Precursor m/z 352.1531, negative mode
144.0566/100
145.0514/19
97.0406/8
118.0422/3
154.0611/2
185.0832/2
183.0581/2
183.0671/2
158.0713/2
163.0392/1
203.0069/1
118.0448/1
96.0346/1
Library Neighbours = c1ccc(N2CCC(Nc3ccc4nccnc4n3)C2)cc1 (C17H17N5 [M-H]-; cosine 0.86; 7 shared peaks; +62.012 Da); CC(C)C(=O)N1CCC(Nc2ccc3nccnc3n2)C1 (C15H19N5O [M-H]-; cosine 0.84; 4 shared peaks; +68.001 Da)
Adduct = [M-H]-
Neutral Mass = 353.1600
Candidate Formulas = C17H19N7O2 (+1.0 ppm), C14H20FN7O3 (-2.2 ppm), C16H23F4NO3 (-2.9 ppm), C16H26F3NO2S (-9.2 ppm); 52 CHNOPSFCl formulas within 10 ppm
Formula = C17H19N7O2
Smiles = c12ccc(NC3CCN(c4cc(=O)n(C)c(=O)n4C)C3)nc1nccn2
Instrument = Bruker timsTOF Pro 2
Collision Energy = 60 eV
Ccs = 189.2
